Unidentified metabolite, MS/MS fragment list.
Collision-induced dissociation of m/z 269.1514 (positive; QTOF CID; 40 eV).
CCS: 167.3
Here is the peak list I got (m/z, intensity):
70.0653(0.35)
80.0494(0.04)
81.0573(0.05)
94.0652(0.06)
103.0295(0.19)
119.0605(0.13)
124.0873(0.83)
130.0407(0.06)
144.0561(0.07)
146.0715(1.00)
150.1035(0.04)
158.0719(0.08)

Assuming [M+H]+, what neutral mass results? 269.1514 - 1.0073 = 268.1441 Da.
Exam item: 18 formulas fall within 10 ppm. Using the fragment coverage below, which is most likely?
C14H16N6 +1.8 ppm, 100%
C11H17FN6O -2.5 ppm, 93%
C13H21ClN4 -5.0 ppm, 52%
C8H18F2N6O2 -6.7 ppm, 14%
C13H20N2O4 +6.8 ppm, 22%
Formula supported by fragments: C14H16N6, +1.8 ppm, RDBE 10.
Interpreting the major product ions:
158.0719 C9H8N3+, loss of C5H9N3
146.0715 C8H8N3+, loss of C6H9N3
144.0561 C8H6N3+, loss of C6H11N3
130.0407 C7H4N3+, loss of C7H13N3
124.0873 C6H10N3+, loss of C8H7N3
119.0605 C7H7N2+, loss of C7H10N4
103.0295 C6H3N2+, loss of C8H14N4
Here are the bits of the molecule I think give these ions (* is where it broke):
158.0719 *CCN(C*)c1ccc(C#N)cn1
103.0295 *c1ccc(C#N)cn1
We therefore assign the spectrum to c12nnc(C(C)C)n1CCN(c1ccc(C#N)cn1)C2, a compound of formula C14H16N6.
